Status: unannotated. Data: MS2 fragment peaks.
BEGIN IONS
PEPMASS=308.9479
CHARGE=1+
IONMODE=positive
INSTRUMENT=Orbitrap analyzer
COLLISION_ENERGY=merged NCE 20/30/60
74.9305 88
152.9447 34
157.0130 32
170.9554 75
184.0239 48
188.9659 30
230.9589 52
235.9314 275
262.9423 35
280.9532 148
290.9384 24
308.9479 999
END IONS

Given [M+H]+, one obtains M = 308.9479 - 1.0073 = 307.9406 Da.
Elemental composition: C9H4BrF3N2O2, -0.7 ppm, RDBE 7.
Interpreting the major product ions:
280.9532 C8H5BrF3N2O+, loss of carbon monoxide (CO)
262.9423 C8H3BrF3N2+, loss of formic acid (or H2O + CO) (CH2O2)
184.0239 C8H3F3N2+, loss of CH2BrO2
Pieces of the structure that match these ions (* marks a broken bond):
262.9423 *c1cn2cc(Br)cc(C(F)(F)F)c2n1
184.0239 *c1cc(C(F)(F)F)c2nc(*)cn2c1
Everything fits O=C(O)c1cn2cc(Br)cc(C(F)(F)F)c2n1, a C9H4BrF3N2O2 molecule.
